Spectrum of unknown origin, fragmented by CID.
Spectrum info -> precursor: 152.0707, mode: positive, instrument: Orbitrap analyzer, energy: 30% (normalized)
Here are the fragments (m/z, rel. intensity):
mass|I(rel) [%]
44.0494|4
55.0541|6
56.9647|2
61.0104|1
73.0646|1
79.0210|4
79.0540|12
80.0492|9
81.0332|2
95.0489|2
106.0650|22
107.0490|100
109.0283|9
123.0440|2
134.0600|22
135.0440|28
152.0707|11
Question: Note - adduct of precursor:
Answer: [M+H-H2O]+
Question: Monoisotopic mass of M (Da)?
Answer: 169.0739
Question: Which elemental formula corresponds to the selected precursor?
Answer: C8H10NO2+
Question: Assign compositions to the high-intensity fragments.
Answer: 135.0440 C8H7O2+, 134.0600 C8H8NO+, 107.0490 C7H7O+
Question: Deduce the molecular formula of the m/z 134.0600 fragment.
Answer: C8H8NO+
Question: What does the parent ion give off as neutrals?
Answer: H3N (ammonia) to 135.0440; H2O (water) to 134.0600
Question: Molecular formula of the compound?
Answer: C8H11NO3
Question: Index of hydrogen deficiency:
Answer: 4
Question: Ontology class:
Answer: Benzenediols
Question: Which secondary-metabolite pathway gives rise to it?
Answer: Alkaloids; Tyrosine alkaloids
Question: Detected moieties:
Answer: phenol; alcohol; primary amine; benzene ring
Question: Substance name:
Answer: norepinephrine
Question: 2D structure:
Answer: NCC(O)c1ccc(O)c(O)c1
